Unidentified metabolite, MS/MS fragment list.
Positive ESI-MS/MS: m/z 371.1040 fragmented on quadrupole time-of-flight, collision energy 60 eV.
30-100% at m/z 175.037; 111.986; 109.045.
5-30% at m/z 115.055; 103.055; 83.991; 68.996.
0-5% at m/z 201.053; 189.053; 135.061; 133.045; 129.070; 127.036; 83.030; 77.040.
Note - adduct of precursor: [M+H]+
Deduce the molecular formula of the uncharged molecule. C17H17F3N2O2S
Report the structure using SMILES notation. CC1(Cc2ccc(OC(F)(F)F)cc2)CCCN1C(=O)c1cscn1
Compound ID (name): 4-(2-methyl-2-{[4-(trifluoromethoxy)phenyl]methyl}pyrrolidine-1-carbonyl)-1,3-thiazole
